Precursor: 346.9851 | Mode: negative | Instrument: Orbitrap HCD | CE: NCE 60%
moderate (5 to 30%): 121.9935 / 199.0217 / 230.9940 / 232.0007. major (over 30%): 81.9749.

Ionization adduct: [M+Cl]-. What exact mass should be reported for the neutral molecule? 312.0158. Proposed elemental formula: C13H13ClN2OS2. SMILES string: CCc1c(C(=O)NN=Cc2ccc(Cl)s2)csc1C. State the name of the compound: N'-[(5-chloro-2-thienyl)methylene]-4-ethyl-5-methyl-3-thiophenecarbohydrazide.
